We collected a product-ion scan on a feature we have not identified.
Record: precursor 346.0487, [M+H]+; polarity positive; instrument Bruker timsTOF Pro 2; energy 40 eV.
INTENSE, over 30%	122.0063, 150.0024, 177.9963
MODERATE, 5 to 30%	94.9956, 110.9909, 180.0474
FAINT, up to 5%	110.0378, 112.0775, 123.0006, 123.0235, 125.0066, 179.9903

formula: C15H11N3O5S
groups: amide, methoxy, nitro, benzene ring, thiophene
smiles: COc1ccc([N+](=O)[O-])cc1NC(=O)c1ncoc1-c1cccs1
